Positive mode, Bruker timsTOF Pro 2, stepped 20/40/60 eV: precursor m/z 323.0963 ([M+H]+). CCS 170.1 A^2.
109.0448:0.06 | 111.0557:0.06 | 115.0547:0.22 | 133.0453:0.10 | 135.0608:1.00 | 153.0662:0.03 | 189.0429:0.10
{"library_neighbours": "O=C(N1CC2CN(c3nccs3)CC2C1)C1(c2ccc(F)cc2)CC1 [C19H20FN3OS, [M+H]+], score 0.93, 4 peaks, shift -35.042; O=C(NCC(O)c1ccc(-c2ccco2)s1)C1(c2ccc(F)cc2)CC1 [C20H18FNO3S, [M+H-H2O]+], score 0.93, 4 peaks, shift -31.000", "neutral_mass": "322.0884", "candidate_formulas": "C16H16ClFN2O2 (+1.8 ppm), C16H19ClN2OS (-5.1 ppm), C11H16F2N4O3S (-6.5 ppm), C17H11FN4O2 (+7.5 ppm); 70 CHNOPSFCl formulas within 10 ppm", "formula": "C16H16ClFN2O2", "precursor_ion": "C16H17ClFN2O2+", "diagnostic_ions": "109.0448 = fluorobenzyl", "smiles": "Cc1noc(Cl)c1CCC(=O)NC1CCc2cc(F)ccc21", "name": "3-(5-chloro-3-methyl-1,2-oxazol-4-yl)-N-(5-fluoro-2,3-dihydro-1H-inden-1-yl)propanamide"}
